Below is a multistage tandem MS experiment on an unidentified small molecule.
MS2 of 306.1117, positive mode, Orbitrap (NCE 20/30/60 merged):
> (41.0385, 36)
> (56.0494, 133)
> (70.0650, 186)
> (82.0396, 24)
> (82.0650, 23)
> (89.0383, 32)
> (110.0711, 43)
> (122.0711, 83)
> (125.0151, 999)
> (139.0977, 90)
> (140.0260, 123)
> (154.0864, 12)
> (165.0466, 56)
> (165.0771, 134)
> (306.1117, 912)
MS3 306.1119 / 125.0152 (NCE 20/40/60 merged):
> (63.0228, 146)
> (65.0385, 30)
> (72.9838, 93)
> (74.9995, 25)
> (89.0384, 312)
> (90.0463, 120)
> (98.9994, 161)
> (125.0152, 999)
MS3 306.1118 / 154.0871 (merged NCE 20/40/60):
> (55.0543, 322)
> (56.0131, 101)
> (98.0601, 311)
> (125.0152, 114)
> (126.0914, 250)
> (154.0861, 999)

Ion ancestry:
C14H17ClN5O+, minus C7H11N5O gives C7H6Cl+
Give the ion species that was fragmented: [M+H]+. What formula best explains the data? C14H16ClN5O. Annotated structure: c1cc(CNC(=O)N2CC(Cn3ccnn3)C2)ccc1Cl.
